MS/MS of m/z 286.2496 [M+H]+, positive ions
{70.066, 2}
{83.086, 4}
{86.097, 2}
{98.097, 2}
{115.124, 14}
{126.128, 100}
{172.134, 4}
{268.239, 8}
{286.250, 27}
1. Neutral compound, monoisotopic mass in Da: 285.2416
2. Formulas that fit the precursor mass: C15H31N3O2 (+2.4 ppm)
3. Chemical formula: C15H31N3O2
4. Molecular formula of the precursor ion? C15H32N3O2+
5. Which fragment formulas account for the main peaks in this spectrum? 268.239 C15H30N3O+, 126.128 C8H16N+, 115.124 C6H15N2+
6. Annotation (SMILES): CC1CCC(C)N1C(C)C(=O)NCC(C)(O)CN(C)C
7. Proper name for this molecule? N-[3-(dimethylamino)-2-hydroxy-2-methylpropyl]-2-(2,5-dimethylpyrrolidin-1-yl)propanamide
8. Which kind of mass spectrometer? Bruker timsTOF Pro 2
9. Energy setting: 20/40/60 eV combined
10. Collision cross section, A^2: 170.1
